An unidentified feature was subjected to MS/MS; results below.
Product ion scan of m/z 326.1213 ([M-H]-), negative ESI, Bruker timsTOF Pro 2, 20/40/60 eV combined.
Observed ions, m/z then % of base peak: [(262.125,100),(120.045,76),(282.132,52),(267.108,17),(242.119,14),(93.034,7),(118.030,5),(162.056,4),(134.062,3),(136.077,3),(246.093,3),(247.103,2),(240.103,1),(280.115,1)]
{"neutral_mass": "327.1282", "precursor_ion": "C16H18F2NO4-", "fragments": "282.132 C15H18F2NO2-; 262.125 C15H17FNO2-; 120.045 C7H6NO-", "neutral_losses": "CO2 (carbon dioxide) to 282.132", "formula": "C16H19F2NO4", "rdbe": "7", "groups": "carboxylic acid, amide, methoxy, benzene ring", "name": "2-[(4,4-difluorocyclohexyl)formamido]-2-(4-methoxyphenyl)acetic acid", "smiles": "COc1ccc(C(NC(=O)C2CCC(F)(F)CC2)C(=O)O)cc1"}
